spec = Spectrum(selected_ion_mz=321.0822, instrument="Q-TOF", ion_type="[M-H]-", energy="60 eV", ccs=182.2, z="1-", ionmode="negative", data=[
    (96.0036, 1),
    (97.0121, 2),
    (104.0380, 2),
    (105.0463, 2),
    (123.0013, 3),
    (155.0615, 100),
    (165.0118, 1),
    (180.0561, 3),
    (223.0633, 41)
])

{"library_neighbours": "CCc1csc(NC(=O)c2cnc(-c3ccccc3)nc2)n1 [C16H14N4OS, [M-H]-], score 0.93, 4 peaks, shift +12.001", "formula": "C17H14N4OS", "fragments": "180.0561 C11H6N3-; 155.0615 C10H7N2-; 123.0013 C5H3N2S-", "groups": "amide, benzene ring, thiazole, pyrimidine", "smiles": "O=C(Nc1nc(C2CC2)cs1)c1cnc(-c2ccccc2)nc1", "name": "N-(4-cyclopropyl-1,3-thiazol-2-yl)-2-phenylpyrimidine-5-carboxamide"}
